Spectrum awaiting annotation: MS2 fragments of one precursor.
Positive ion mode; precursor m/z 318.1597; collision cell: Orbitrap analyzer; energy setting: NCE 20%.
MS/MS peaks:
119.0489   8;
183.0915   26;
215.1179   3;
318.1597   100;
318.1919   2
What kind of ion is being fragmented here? [M+H]+. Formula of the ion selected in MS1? C20H20N3O+. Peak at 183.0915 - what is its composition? C12H11N2+. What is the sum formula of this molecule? C20H19N3O. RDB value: 13. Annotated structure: Cc1ccccc1C(=O)NCCc1cnc(-c2ccccc2)nc1. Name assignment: 2-methyl-N-(2-(2-phenylpyrimidin-5-yl)ethyl)benzamide.
